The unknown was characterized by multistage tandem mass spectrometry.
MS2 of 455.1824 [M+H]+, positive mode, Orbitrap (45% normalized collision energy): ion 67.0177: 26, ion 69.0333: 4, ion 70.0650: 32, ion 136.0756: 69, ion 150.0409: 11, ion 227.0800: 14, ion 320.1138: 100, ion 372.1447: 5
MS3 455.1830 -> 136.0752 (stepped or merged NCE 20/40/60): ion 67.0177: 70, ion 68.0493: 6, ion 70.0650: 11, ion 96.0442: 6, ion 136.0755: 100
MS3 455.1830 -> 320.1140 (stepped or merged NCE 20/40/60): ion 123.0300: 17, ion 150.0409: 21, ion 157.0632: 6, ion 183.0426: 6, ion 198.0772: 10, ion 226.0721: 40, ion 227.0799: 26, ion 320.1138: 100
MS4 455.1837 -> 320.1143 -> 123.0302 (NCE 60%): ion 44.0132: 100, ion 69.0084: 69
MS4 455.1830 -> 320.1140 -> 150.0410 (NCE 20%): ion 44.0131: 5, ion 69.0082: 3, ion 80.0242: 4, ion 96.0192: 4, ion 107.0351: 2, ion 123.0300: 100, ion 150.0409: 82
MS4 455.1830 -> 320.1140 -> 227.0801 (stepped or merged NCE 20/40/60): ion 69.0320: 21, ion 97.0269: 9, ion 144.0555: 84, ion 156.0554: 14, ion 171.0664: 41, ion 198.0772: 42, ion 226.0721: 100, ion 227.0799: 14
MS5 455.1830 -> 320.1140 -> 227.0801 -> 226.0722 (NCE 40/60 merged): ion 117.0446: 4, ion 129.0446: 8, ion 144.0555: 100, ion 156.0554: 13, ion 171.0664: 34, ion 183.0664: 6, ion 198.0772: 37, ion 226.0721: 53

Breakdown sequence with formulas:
C25H23N6O3+ -(C17H13N5O2)-> C8H10NO+
C25H23N6O3+ -(C8H9NO)-> C17H14N5O2+ -(C12H10O)-> C5H4N5O+
C25H23N6O3+ -(C8H9NO)-> C17H14N5O2+ -(C6H5O)-> C11H9N5O+ -(H)-> C11H8N5O+
Deduce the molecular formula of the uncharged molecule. C25H22N6O3. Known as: Tirabrutinib. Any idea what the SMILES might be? N1(C(=O)C#CC)CCC(n2c(=O)n(-c3ccc(Oc4ccccc4)cc3)c3c(N)ncnc32)C1.
